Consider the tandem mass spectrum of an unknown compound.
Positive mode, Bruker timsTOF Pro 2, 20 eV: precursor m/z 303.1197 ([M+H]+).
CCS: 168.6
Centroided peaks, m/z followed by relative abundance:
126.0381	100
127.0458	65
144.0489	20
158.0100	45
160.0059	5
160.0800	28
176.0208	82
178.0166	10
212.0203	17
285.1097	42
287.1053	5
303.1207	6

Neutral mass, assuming [M+H]+: 303.1197 - 1.0073 = 302.1124 Da.
Q: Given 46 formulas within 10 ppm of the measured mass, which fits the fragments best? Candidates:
C13H22N2O2S2 +0.5 ppm, 95%
C10H20F2N2O4S +4.1 ppm, 74%
C8H17F3N6OS -4.1 ppm, 83%
C13H19FN2O3S +7.9 ppm, 66%
Most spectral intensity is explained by C13H22N2O2S2; it sits at +0.5 ppm with RDBE 4.
Fragment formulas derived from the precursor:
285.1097 C13H21N2OS2+, loss of water (H2O)
212.0203 C9H10NOS2+, loss of C4H13NO
176.0208 C6H10NOS2+, loss of C7H13NO
160.0800 C7H14NOS+, loss of C6H9NOS
158.0100 C6H8NS2+, loss of C7H15NO2
144.0489 C6H10NOS+, loss of C7H13NOS
127.0458 C6H9NS+, loss of C7H14NO2S
126.0381 C6H8NS+, loss of C7H15NO2S
Annotation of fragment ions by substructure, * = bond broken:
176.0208 *S(=O)Cc1csc(CC)n1
127.0458 *Cc1csc(CC)n1
126.0381 *Cc1csc(CC)n1
Here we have 2-[(2-ethyl-1,3-thiazol-4-yl)methanesulfinyl]-N-(2-methylpropyl)propanamide, C13H22N2O2S2, whose SMILES is CCc1nc(CS(=O)C(C)C(=O)NCC(C)C)cs1.
Isomeric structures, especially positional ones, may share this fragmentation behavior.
